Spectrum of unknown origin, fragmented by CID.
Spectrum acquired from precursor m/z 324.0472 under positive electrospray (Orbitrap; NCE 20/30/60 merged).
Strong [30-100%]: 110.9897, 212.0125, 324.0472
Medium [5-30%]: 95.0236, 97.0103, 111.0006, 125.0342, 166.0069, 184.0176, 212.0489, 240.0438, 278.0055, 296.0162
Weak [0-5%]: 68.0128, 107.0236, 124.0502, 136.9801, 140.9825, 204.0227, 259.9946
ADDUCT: [M+H]+
NEUTRAL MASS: 323.0398
FORMULA: C13H13N3O3S2
SMILES: Nc1nc(SCC(=O)c2cccs2)ncc1C(=O)OCC
NAME: ethyl 4-amino-2-{[2-oxo-2-(2-thienyl)ethyl]sulfanyl}-5-pyrimidinecarboxylate
